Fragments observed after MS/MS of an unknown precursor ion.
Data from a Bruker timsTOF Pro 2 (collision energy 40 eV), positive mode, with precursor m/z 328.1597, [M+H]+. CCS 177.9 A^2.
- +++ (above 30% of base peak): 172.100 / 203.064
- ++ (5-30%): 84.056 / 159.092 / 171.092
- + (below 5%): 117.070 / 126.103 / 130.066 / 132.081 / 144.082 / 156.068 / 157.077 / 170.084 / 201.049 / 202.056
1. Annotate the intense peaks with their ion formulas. 203.064 C11H11N2S+; 172.100 C11H12N2+; 171.092 C11H11N2+; 159.092 C10H11N2+; 157.077 C10H9N2+; 84.056 C3H6N3+
2. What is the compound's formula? C17H21N5S
3. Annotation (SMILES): Cc1cc(-n2ccnc2)ccc1CSc1nnc(C)n1C(C)C
